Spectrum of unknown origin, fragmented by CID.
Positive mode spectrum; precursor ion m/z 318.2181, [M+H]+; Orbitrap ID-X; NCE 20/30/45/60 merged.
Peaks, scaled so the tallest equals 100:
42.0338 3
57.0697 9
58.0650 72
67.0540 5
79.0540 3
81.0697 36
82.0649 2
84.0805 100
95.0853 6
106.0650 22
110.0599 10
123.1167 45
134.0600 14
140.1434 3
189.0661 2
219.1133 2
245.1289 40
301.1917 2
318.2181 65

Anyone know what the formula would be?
C18H27N3O2
Inferred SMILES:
Cc1ccc(NC(=O)C(=O)NC2CC(C)(C)NC(C)(C)C2)cc1
